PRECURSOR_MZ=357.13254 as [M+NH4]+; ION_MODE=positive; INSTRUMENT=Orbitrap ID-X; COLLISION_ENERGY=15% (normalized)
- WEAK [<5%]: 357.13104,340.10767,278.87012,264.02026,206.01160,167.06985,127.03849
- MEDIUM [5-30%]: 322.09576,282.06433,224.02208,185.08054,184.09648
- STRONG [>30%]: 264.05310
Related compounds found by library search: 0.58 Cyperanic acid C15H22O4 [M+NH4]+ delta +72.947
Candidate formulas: C12H21NO8S (-0.2 ppm), C11H19FN3O6P (-2.5 ppm), C9H19F2NO10 (+3.0 ppm); 36 CHNOPSFCl formulas within 5 ppm
Suggest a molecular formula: C12H21NO8S
Likely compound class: Dioxolopyrans
Best-matching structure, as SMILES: O1C2COC3(COS(N)(=O)=O)OC(C)(C)OC3C2OC1(C)C
Name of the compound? topiramate
